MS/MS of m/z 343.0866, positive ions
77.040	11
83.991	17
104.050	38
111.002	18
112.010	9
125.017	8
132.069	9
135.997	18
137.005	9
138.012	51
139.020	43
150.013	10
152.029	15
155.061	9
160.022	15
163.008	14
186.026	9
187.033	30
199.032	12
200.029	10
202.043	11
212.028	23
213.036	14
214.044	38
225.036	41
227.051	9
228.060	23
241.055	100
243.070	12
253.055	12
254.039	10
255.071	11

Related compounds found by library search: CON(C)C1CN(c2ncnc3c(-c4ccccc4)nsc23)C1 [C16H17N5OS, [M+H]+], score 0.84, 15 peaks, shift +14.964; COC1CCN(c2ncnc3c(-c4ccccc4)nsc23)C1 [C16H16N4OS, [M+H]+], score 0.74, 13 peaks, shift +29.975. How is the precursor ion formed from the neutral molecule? [M+H]+. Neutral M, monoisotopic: 342.0787. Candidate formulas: C16H12ClFN6 (-0.8 ppm), C16H14N4O3S (+1.9 ppm), C11H21Cl2N4O2P (+4.1 ppm), C16H14F4N2S (-6.0 ppm), C11H12F2N8OS (-8.7 ppm); 105 CHNOPSFCl formulas within 10 ppm. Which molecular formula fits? C16H14N4O3S. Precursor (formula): C16H15N4O3S+. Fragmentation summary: 241.055 C12H9N4S+, 214.044 C11H8N3S+, 138.012 C5H4N3S+. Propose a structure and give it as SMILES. O=C(O)C1CN(c2ncnc3c(-c4ccccc4)nsc23)CCO1. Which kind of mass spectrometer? Bruker timsTOF Pro 2. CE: 60 eV. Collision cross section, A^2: 176.8.
